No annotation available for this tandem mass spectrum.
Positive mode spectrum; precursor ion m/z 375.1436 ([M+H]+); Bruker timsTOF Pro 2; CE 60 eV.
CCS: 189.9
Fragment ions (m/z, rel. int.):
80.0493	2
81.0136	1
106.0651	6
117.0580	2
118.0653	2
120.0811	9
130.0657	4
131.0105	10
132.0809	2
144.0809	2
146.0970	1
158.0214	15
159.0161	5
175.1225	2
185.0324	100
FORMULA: C19H17F3N4O
SMILES: Fc1cc(-c2noc(CN3CCCC(c4ccncc4)C3)n2)cc(F)c1F
